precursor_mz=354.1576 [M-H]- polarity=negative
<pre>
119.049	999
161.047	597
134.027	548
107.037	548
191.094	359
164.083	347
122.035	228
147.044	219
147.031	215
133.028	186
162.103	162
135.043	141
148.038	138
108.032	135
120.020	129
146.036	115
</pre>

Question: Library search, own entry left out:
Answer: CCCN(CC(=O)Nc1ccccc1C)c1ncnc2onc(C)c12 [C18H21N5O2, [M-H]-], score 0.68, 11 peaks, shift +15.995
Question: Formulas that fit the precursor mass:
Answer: C18H21N5O3 (+1.2 ppm), C13H27F2N5S2 (-7.7 ppm), C15H31ClNO4P (-8.6 ppm); 47 CHNOPSFCl formulas within 10 ppm
Question: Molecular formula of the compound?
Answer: C18H21N5O3
Question: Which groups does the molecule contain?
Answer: amide; methoxy; benzene ring; pyrimidine
Question: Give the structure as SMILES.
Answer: CCCN(CC(=O)Nc1ccccc1OC)c1ncnc2onc(C)c12
Question: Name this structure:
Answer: N-(2-methoxyphenyl)-2-({3-methyl-[1,2]oxazolo[5,4-d]pyrimidin-4-yl}(propyl)amino)acetamide
Question: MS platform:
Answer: Bruker timsTOF Pro 2
Question: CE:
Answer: 40 eV
Question: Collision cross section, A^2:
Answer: 195.4
